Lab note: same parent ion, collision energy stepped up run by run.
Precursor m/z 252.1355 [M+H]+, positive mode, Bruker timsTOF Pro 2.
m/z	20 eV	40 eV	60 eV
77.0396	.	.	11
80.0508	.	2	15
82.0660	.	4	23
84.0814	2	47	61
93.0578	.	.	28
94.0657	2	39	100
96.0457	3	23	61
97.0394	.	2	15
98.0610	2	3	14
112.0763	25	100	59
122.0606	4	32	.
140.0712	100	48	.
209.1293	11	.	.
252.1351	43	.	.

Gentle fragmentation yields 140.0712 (C7H10NO2+) as the main ion, while stronger fragmentation makes 94.0657 (C6H8N+) the main ion.
Product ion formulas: 209.1293 C11H17N2O2+; 140.0712 C7H10NO2+; 122.0606 C7H8NO+; 112.0763 C6H10NO+; 98.0610 C5H8NO+; 97.0394 C4H5N2O+; 96.0457 C5H6NO+; 94.0657 C6H8N+
Empirical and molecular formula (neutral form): C12H17N3O3
Inferred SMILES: Cc1noc(C)c1NC(=O)C1CCN(C)C(=O)C1
